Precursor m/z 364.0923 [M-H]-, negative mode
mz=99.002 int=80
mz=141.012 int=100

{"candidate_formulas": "C20H16FN3OS (-0.6 ppm), C15H19F3NO4P (-2.2 ppm), C16H25Cl2NO2S (+3.5 ppm), C21H17FNO2P (+4.1 ppm), C12H17F2N5O4S (+7.2 ppm); 113 CHNOPSFCl formulas within 10 ppm", "formula": "C20H16FN3OS", "precursor_ion": "C20H15FN3OS-", "rdbe": "14", "groups": "amide; benzene ring; indole; thiazole; aryl fluoride", "smiles": "O=C(CCc1c(-c2ccc(F)cc2)[nH]c2ccccc12)Nc1nccs1", "instrument": "Bruker timsTOF Pro 2", "collision_energy": "20 eV", "ccs": "251.6"}
